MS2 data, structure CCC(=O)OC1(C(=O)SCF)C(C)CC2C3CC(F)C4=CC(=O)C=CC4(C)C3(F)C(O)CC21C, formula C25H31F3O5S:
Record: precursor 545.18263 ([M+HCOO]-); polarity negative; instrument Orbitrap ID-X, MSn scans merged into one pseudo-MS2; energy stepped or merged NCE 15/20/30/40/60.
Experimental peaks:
44.99769:100[CHO2-] 413.17592:10 64.98607:9[CH2FS-] 329.15441:8 545.18042:6 293.11726:5 73.02893:3[C3H5O2-] 433.18320:3[C24H27F2O5-] 183.04467:2
